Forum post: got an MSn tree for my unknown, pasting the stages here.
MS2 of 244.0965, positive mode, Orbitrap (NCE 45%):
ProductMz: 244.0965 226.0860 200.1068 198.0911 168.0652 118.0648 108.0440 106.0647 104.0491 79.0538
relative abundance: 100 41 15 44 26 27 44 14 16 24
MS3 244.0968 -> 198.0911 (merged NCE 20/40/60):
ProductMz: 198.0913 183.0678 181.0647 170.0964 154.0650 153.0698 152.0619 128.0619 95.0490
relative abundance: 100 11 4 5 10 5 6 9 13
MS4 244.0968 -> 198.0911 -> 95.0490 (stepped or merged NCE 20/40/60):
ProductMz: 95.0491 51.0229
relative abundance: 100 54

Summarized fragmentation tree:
C14H14NO3+ -(CH2O2)-> C13H12NO+
Question: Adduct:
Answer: [M+H]+
Question: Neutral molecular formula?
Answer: C14H13NO3
Question: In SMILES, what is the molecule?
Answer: Cc1cc(=O)n(-c2ccccc2)c(C)c1C(=O)O
